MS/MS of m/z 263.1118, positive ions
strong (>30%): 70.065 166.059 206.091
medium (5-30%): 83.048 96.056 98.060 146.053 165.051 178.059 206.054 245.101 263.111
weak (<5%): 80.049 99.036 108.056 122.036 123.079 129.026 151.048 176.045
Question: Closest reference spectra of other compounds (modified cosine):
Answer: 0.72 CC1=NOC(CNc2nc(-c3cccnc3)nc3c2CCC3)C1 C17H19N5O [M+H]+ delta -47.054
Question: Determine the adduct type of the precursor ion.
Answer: [M+H]+
Question: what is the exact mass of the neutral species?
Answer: 262.1041
Question: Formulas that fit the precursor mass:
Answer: C10H13F3N4O (+1.4 ppm), C7H14F4N4O2 (-2.9 ppm), C8H18N6S2 (+4.1 ppm), C9H17F3O5 (+6.5 ppm), C15H18O2S (+6.8 ppm); 16 CHNOPSFCl formulas within 10 ppm
Question: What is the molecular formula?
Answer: C10H13F3N4O
Question: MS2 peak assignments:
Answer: 245.101 C10H12F3N4+, 166.059 C5H7F3N3+, 70.065 C4H8N+
Question: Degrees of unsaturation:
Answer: 5
Question: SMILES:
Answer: O=C(CNC1CC1)Nc1ccn(CC(F)(F)F)n1
Question: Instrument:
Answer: Bruker timsTOF Pro 2
Question: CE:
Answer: 20/40/60 eV combined
Question: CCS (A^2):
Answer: 153.5
